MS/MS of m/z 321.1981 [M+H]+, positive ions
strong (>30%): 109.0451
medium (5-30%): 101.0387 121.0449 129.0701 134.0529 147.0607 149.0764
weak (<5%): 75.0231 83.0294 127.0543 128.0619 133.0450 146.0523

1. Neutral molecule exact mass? 320.1900
2. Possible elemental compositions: C15H26F2N2O3 (-1.0 ppm), C18H25FN2O2 (+2.6 ppm), C17H30ClFO2 (-3.2 ppm), C8H23F3N8O2 (+3.8 ppm); 19 CHNOPSFCl formulas within 10 ppm
3. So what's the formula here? C18H25FN2O2
4. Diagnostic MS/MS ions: 109.0451 = fluorobenzyl
5. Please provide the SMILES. c1(C2(C(=O)N3CCN(CC(C)O)CC3)CCC2)cccc(F)c1
6. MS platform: Bruker timsTOF Pro 2
7. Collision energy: 60 eV
8. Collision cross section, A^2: 176.2
